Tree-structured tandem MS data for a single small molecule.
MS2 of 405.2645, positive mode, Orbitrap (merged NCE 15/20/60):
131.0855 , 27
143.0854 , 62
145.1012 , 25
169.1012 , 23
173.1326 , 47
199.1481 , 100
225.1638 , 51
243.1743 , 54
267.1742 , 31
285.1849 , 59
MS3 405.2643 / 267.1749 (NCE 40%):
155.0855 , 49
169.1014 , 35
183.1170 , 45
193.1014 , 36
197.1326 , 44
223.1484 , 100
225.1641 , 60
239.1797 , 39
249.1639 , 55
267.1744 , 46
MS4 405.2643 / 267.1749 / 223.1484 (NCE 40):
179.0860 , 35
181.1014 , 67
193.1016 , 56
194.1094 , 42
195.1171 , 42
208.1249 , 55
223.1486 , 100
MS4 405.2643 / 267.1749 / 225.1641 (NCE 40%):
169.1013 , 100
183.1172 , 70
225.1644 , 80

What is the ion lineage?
C24H37O5+, minus C5H14O4 gives C19H23O+, minus C2H4O gives C17H19+
C24H37O5+, minus C5H14O4 gives C19H23O+, minus C2H2O gives C17H21+
{"adduct": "[M+H]+", "formula": "C24H36O5", "class": "Lactones / Delta valerolactones", "np_class": "Polyketides; Cyclic polyketides", "name": "lovastatin", "smiles": "CC(CC)C(=O)OC1CC(C)C=C2C=CC(C)C(CCC3CC(O)CC(=O)O3)C21", "reported_from": "Aspergillus terreus, Monascus ruber, Monascus purpureus, Monascus pilosus, among others"}
